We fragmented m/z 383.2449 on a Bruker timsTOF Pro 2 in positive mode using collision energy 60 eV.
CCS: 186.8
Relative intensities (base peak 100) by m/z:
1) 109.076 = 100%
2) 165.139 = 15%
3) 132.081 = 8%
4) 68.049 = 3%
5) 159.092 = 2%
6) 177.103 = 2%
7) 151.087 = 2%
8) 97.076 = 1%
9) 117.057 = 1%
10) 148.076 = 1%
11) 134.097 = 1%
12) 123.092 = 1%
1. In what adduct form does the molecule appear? [M+H]+
2. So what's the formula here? C22H30N4O2
3. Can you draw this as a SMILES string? Cc1cccc2c1C(=O)NCCN2C(=O)CCc1c(C)nn(CC(C)C)c1C
